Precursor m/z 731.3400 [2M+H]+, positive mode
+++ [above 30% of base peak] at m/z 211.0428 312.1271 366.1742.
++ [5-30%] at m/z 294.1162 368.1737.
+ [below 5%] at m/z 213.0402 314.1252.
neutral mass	365.1661
formula	C19H27NO4S
precursor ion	C38H55N2O8S2+
name	4-(cyclopropylmethoxy)-1-(4-ethyl-3-methanesulfonylbenzoyl)piperidine
smiles	CCc1ccc(C(=O)N2CCC(OCC3CC3)CC2)cc1S(C)(=O)=O
instrument	Bruker timsTOF Pro 2
collision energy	20/40/60 eV combined
ccs	276.7
